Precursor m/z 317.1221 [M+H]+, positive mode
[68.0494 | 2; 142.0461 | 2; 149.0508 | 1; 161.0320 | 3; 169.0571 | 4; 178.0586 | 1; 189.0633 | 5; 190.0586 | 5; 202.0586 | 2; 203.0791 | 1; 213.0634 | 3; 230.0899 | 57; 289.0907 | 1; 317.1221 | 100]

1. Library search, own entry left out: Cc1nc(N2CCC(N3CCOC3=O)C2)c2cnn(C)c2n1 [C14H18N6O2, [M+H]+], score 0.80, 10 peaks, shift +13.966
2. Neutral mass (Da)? 316.1147
3. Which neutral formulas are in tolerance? C13H15F3N4O2 (+0.4 ppm), C12H26Cl2N2OS (+1.7 ppm), C13H23F3OS2 (+1.8 ppm), C11H26ClN2O2PS (+2.2 ppm); 28 CHNOPSFCl formulas within 5 ppm
4. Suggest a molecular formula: C13H15F3N4O2
5. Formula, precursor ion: C13H16F3N4O2+
6. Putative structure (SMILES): Cc1nc(N2CCC(N3CCOC3=O)C2)cc(C(F)(F)F)n1
7. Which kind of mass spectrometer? Orbitrap ID-X
8. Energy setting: merged NCE 20/60
